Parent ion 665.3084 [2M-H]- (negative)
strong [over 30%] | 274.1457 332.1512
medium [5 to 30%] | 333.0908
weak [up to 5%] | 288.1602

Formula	C18H23NO5
Precursor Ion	C36H45N2O10-
Fragments	332.1512 C18H22NO5-, 274.1457 C16H20NO3-
Groups	carboxylic acid, amide, benzene ring, pyrrolidine
Smiles	C12(CCOCC1)CCN(C(=O)c1cccc(OCC(=O)O)c1)C2C
Instrument	Bruker timsTOF Pro 2
Collision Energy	stepped 20/40/60 eV
Ccs	243.6
